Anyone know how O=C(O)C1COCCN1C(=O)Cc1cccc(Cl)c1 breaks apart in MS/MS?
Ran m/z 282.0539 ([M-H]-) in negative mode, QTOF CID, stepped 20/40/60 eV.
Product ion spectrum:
125.016 16
130.051 100
150.996 24
169.006 2
238.064 6
Ion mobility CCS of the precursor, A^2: 166.6
